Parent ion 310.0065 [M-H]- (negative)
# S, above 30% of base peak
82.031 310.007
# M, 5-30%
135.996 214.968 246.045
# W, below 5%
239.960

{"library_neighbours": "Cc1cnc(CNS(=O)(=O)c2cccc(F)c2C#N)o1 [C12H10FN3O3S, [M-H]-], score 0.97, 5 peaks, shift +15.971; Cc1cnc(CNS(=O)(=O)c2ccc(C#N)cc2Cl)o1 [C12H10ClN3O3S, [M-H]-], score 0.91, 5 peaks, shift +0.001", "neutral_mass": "311.0131", "candidate_formulas": "C12H10ClN3O3S (+2.0 ppm), C8H3F2N9OS (-3.7 ppm), C12H7ClFN3O4 (+9.2 ppm); 74 CHNOPSFCl formulas within 10 ppm", "formula": "C12H10ClN3O3S", "fragments": "214.968 C7H4ClN2O2S-, 135.996 C7H3ClN-, 82.031 C4H4NO-", "smiles": "Cc1cnc(CNS(=O)(=O)c2cccc(Cl)c2C#N)o1", "instrument": "Bruker timsTOF Pro 2", "collision_energy": "20/40/60 eV combined", "ccs": "162.1"}
